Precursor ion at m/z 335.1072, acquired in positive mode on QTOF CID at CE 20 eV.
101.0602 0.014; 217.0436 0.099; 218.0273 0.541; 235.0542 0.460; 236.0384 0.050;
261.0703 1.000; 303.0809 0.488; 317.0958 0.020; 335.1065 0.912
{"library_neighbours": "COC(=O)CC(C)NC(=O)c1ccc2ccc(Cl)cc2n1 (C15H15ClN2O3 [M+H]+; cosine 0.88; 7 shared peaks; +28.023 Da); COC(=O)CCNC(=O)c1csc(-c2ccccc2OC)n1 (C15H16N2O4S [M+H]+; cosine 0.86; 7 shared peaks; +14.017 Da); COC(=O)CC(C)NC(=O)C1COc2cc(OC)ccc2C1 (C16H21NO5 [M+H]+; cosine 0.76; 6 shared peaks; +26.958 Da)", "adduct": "[M+H]+", "formula": "C16H18N2O4S", "precursor_ion": "C16H19N2O4S+", "fragments": "303.0809 C15H15N2O3S+, 261.0703 C13H13N2O2S+, 218.0273 C11H8NO2S+", "groups": "ester; amide; methoxy; benzene ring; thiazole", "smiles": "COC(=O)CC(C)NC(=O)c1csc(-c2ccccc2OC)n1"}
